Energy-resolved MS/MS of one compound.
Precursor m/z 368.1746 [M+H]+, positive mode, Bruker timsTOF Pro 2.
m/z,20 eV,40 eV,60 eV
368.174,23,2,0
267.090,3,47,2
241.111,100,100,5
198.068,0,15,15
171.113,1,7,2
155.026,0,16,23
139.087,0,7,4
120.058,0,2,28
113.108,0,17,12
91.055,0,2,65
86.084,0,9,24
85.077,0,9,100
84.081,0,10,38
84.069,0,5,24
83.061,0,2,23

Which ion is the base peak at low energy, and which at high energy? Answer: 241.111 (C12H18ClN2O+) and 85.077 (C4H9N2+), respectively.
fragments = 267.090 C13H16ClN2O2+; 241.111 C12H18ClN2O+; 198.068 C10H13ClNO+; 155.026 C8H8ClO+; 113.108 C6H13N2+; 91.055 C7H7+; 86.084 C4H10N2+; 85.077 C4H9N2+
formula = C18H26ClN3O3
smiles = CC1(CNC(=O)N2CCN(CCOc3ccccc3Cl)CC2)COC1
